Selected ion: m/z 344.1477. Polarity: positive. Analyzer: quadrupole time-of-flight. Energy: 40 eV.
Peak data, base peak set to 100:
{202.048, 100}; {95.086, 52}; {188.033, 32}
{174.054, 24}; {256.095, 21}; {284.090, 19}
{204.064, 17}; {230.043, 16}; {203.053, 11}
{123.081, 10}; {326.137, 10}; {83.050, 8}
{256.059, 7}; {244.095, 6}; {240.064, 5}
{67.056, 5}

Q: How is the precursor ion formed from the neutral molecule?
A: [M+H]+
Q: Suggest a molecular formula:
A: C17H20F3NO3
Q: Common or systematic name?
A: 4-(2,6-dimethyloxane-4-carbonyl)-6-(trifluoromethyl)-3,4-dihydro-2H-1,4-benzoxazine
Q: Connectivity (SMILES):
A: CC1CC(C(=O)N2CCOc3ccc(C(F)(F)F)cc32)CC(C)O1
